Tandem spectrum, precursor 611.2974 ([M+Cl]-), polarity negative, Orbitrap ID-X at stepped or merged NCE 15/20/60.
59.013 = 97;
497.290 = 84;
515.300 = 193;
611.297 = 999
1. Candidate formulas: C21H41F5N10O3 (-0.6 ppm), C22H45F4N8O3P (-1.5 ppm), C32H48O9 (-3.2 ppm), C30H51Cl2FN2O3 (+3.3 ppm), C24H50ClFN4O8 (-3.7 ppm); 141 CHNOPSFCl formulas within 5 ppm
2. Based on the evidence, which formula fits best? C32H48O9
3. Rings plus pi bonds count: 9
4. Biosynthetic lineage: Terpenoids > Steroids
5. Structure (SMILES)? COC1CC(OC2CCC3(C)C(CCC4C3CCC3(C)C(C5=CC(=O)OC5)C(OC(C)=O)CC43O)C2)OC(C)C1O
6. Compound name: Oleandrin
